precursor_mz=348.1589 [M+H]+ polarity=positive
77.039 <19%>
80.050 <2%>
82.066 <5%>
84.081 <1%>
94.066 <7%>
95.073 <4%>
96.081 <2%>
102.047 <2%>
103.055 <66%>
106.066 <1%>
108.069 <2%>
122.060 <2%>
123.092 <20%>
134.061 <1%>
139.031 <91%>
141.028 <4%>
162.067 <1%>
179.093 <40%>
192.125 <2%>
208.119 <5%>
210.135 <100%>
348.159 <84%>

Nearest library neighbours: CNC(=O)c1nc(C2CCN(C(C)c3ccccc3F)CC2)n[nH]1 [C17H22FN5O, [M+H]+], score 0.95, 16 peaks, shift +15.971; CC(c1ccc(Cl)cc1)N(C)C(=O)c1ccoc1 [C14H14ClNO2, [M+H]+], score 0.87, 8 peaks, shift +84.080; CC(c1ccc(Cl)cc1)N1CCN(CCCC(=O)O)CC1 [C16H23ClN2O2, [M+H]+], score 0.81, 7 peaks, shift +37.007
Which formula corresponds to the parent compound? C17H22ClN5O
Parent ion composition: C17H23ClN5O+
Class-specific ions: 77.039 = phenyl
Suggested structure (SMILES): CNC(=O)c1nc(C2CCN(C(C)c3ccccc3Cl)CC2)n[nH]1
Proper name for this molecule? 3-{1-[1-(2-chlorophenyl)ethyl]piperidin-4-yl}-N-methyl-1H-1,2,4-triazole-5-carboxamide
MS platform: Bruker timsTOF Pro 2
CE: stepped 20/40/60 eV
CCS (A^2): 181.3
